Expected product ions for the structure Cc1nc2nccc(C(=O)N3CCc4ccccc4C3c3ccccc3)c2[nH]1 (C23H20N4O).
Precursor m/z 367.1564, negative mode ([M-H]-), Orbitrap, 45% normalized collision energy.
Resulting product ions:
mz,intensity
41.998,72
131.048,314
132.056,999
157.051,77
174.067,53
175.062,116
349.146,701
367.157,192
